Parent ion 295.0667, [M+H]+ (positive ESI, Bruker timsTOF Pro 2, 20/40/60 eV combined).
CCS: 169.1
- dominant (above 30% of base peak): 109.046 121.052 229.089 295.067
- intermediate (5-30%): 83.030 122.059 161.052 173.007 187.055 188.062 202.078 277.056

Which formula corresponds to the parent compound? C12H11FN4O2S. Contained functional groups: aniline nitrogen; nitrile; sulfonamide; benzene ring; pyrazole; aryl fluoride. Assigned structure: Cc1ccc(S(=O)(=O)Nc2[nH]nc(C)c2C#N)cc1F. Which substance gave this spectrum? N-(4-cyano-3-methyl-1H-pyrazol-5-yl)-3-fluoro-4-methylbenzene-1-sulfonamide.
